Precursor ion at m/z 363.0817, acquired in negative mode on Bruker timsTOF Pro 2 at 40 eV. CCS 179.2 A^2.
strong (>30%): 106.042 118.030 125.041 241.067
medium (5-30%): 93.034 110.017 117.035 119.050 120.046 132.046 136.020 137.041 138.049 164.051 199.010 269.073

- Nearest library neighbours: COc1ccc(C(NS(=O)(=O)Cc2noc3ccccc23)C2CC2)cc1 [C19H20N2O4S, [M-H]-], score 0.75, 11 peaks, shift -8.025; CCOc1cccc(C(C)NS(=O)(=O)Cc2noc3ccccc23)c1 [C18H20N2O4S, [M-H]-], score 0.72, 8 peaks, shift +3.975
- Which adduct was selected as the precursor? [M-H]-
- What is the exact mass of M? 364.0893
- Neutral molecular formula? C17H17FN2O4S
- Report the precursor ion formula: C17H16FN2O4S-
- For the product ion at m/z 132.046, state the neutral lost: C9H10FNO3S
- Structure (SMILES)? c1cc(C(C)NS(=O)(=O)Cc2noc3ccccc23)cc(F)c1OC
- Common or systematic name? 1-(1,2-benzoxazol-3-yl)-N-[1-(3-fluoro-4-methoxyphenyl)ethyl]methanesulfonamide
